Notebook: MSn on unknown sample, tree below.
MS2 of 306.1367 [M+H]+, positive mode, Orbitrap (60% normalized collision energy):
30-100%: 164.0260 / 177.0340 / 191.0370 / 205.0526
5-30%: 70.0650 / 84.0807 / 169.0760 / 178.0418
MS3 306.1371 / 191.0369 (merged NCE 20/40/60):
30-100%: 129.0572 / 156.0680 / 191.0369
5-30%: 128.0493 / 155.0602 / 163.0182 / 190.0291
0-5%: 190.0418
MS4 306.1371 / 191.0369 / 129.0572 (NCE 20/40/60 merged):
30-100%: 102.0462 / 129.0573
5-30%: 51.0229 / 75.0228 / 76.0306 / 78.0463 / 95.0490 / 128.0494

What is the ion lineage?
C16H21ClN3O+, minus C6H13NO gives C10H8ClN2+, minus CHClN gives C9H7N+
1. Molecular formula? C16H20ClN3O
2. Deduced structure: OCCCN1CCN(c2ccnc3cc(Cl)ccc23)CC1
